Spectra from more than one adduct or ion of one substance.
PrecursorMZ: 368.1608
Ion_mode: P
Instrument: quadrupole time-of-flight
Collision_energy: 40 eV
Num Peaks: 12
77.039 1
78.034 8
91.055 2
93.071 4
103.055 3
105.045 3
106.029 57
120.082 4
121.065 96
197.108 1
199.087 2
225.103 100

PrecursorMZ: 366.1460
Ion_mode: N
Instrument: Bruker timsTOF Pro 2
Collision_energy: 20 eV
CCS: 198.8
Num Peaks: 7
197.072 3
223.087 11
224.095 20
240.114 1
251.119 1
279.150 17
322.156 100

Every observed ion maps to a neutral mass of 367.1535 from 368.1608 as [M+H]+; 367.1533 from 366.1460 as [M-H]-.
Write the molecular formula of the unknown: C20H21N3O4
Interpreted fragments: from the [M-H]- precursor, 322.156 C19H20N3O2-; 223.087 C14H11N2O-; 197.072 C12H9N2O-
Which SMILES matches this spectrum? CC(NC(=O)C1(C(=O)O)CCC1)c1ccc(NC(=O)c2ccncc2)cc1
Annotated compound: 1-({1-[4-(pyridine-4-amido)phenyl]ethyl}carbamoyl)cyclobutane-1-carboxylic acid
